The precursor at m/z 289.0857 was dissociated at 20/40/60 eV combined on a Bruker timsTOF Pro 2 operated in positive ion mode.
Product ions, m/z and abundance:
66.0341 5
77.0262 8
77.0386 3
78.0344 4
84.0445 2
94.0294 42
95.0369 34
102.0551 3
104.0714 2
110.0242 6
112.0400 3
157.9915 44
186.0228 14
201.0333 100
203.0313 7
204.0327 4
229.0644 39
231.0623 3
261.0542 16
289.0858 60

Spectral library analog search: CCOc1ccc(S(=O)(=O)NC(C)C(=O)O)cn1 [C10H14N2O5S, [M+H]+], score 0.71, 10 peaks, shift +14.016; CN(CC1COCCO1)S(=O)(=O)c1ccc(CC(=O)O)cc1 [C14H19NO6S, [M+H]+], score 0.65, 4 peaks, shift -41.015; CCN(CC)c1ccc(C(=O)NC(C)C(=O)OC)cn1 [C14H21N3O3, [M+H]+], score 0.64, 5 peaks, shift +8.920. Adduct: [M+H]+. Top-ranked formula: C11H16N2O5S. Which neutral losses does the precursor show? C2H4O2 (acetic acid) to 229.0644. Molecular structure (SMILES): CCOc1ccc(S(=O)(=O)N(C)CCC(=O)O)cn1.
